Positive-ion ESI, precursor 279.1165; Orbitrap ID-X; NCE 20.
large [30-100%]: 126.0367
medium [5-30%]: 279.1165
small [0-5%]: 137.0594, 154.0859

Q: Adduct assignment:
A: [M+H]+
Q: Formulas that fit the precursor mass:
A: C8H17F3N2O5 (+1.0 ppm), C14H18N2O2S (+1.2 ppm), C13H20ClFO3 (+2.6 ppm), C11H19FN2O3S (-2.9 ppm), C9H13F3N6O (-3.8 ppm); 13 CHNOPSFCl formulas within 5 ppm
Q: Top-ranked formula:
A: C14H18N2O2S
Q: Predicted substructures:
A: amide; furan; thiazole
Q: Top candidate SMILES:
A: O=C(NC(C)c1nc(C)cs1)c1occc1C(C)C
